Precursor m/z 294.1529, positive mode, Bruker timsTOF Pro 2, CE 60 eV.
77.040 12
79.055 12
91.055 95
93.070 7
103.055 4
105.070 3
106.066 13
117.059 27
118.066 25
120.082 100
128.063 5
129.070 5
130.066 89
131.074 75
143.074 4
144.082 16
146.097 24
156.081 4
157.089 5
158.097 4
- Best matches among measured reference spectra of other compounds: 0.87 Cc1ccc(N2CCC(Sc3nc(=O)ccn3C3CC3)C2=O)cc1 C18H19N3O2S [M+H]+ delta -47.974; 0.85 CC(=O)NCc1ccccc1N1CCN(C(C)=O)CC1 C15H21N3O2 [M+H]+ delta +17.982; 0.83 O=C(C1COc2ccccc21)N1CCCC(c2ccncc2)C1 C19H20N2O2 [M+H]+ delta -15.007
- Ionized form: [M+H]+
- Which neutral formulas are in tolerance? C14H17F2N5 (+1.4 ppm), C16H23NO2S (+2.3 ppm), C11H24ClN5S (+5.2 ppm), C8H19F4N5O2 (-6.4 ppm), C13H27NO2S2 (-9.2 ppm); 14 CHNOPSFCl formulas within 10 ppm
- Which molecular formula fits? C16H23NO2S
- Write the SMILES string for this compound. CS(=O)(=O)Cc1ccccc1NCC1CCC2CC2C1
